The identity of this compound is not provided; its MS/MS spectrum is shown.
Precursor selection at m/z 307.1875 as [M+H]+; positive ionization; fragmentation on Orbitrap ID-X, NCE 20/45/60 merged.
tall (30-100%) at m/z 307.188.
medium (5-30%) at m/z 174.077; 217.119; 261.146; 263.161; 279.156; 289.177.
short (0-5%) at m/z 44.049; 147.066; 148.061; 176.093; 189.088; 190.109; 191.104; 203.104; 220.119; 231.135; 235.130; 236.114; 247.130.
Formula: C14H22N6O2. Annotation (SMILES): CCN(CCO)c1nc(N2CCOCC2)c2cnn(C)c2n1.
